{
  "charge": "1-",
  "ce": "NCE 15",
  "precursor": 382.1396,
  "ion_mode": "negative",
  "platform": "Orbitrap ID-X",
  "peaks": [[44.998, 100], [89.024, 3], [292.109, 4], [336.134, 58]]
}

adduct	[M+HCOO]-
candidate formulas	C19H19N3O3 (-3.7 ppm), C10H21FN7O3P (-4.0 ppm), C7H16F5N9O (+4.7 ppm); 26 CHNOPSFCl formulas within 5 ppm
formula	C19H19N3O3
precursor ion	C20H20N3O5-
fragments	336.134 C19H18N3O3-; 292.109 C17H14N3O2-
smiles	Cc1ccc(-c2nc(CCNC(=O)c3ccc(=O)n(C)c3)co2)cc1
